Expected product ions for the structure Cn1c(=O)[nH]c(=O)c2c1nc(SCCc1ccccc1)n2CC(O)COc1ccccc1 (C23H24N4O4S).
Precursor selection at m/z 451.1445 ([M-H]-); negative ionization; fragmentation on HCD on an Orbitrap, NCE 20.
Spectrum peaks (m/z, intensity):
451.144 100 C23H23N4O4S-
357.101 32 C17H17N4O3S-
347.081 14 C15H15N4O4S-
346.073 22 C15H14N4O4S-
313.093 70 C15H13N4O4-
304.074 3
301.076 7 C14H13N4O2S-
253.039 11 C9H9N4O3S-
252.031 11
210.021 2
197.013 10 C6H5N4O2S-
179.020 4
176.046 2
93.034 23 C6H5O-
